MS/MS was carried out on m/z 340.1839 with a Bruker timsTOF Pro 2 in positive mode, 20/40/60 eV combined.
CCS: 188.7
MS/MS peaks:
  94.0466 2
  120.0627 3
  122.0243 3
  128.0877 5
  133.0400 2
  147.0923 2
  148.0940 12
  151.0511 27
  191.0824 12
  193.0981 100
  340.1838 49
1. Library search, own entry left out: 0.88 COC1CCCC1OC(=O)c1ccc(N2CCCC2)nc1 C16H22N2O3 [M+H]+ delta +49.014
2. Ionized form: [M+H]+
3. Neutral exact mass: 339.1758
4. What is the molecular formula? C17H23F2N3O2
5. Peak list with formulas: 193.0981 C10H13N2O2+, 191.0824 C10H11N2O2+, 151.0511 C7H7N2O2+, 148.0940 C7H12F2N+, 128.0877 C7H11FN+
6. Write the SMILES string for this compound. O=C(OC1CCN(CC(F)F)CC1)c1ccc(N2CCCC2)nc1
